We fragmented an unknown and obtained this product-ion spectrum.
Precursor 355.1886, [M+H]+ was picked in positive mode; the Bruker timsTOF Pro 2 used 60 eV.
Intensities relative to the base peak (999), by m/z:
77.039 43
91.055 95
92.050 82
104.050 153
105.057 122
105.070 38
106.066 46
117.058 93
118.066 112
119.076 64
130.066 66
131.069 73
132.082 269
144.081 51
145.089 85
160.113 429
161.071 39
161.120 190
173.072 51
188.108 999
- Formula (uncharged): C18H22N6O2
- Please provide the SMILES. NC(=O)c1cn(C2CN(C(=O)c3ccc(N4CCCCC4)cc3)C2)nn1
